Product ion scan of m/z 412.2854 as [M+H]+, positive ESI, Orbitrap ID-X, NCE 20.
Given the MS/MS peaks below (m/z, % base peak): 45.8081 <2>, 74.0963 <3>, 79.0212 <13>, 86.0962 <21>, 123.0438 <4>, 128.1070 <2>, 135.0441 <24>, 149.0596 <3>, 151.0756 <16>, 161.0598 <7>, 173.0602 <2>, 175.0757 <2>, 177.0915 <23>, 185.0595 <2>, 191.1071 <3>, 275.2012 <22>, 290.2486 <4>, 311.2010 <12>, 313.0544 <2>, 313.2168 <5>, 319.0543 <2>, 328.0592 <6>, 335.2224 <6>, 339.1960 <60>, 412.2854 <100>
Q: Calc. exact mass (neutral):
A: 411.2773
Q: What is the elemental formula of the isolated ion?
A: C26H38NO3+
Q: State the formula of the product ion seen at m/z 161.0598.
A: C10H9O2+
Q: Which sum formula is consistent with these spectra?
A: C26H37NO3
Q: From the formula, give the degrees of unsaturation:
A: 9
Q: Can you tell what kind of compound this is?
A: Organoheterocyclic compounds > Benzodioxoles
Q: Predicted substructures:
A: amide, benzene ring, long alkyl chain
Q: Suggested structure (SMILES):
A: C(NC(=O)C=CC=CCCCCCCCCC=Cc1ccc2c(c1)OCO2)C(C)C
Q: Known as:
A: Brachystamide b
Q: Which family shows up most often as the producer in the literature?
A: Piperaceae
